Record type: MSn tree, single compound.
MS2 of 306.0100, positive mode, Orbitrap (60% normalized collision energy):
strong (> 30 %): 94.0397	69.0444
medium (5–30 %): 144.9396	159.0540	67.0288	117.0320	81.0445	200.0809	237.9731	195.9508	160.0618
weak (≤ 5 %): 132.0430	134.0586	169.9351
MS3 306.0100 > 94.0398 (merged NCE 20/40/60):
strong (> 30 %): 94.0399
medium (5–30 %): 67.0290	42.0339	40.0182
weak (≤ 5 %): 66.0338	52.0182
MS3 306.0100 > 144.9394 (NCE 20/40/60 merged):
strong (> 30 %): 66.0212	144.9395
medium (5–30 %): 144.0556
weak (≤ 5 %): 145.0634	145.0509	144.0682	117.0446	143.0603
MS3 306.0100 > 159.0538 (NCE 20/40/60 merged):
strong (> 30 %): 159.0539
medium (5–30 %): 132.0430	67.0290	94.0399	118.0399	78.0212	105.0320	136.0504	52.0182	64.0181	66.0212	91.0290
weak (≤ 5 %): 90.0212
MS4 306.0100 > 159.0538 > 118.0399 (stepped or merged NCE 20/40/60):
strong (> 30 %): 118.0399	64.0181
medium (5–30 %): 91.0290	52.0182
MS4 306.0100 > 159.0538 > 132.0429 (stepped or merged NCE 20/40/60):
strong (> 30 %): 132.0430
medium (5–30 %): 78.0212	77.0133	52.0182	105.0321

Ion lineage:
C10H9BrN7+ -(C3H4BrN2)-> C7H5N5+ -(CHN2)-> C6H4N3+
C10H9BrN7+ -(C3H4BrN2)-> C7H5N5+ -(CHN)-> C6H4N4+
ADDUCT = [M+H]+
FORMULA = C10H8BrN7
CLASS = Diazines / Pyrimidines and pyrimidine derivatives
SMILES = Nc1nc(-n2cccn2)nc(-n2cccn2)c1Br
NAME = Taminadenant
